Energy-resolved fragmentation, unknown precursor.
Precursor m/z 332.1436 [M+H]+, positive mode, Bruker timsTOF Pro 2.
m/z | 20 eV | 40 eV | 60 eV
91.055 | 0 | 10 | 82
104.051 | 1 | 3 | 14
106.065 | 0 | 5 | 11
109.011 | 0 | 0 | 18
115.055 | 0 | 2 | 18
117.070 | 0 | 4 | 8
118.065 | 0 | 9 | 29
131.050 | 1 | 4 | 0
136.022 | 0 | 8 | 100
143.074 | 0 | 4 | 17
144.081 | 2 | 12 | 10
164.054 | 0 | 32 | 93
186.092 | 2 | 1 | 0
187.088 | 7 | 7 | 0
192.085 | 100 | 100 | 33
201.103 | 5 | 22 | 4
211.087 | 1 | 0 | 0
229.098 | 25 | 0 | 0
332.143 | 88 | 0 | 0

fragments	229.098 C13H13N2O2+, 201.103 C12H13N2O+, 192.085 C11H14NS+, 164.054 C9H10NS+, 144.081 C10H10N+, 143.074 C10H9N+, 118.065 C8H8N+, 115.055 C9H7+
formula	C17H21N3O2S
name	N-[(5-methyl-1,2-oxazol-3-yl)methyl]-2-phenyl-2-(thiomorpholin-4-yl)acetamide
smiles	Cc1cc(CNC(=O)C(c2ccccc2)N2CCSCC2)no1
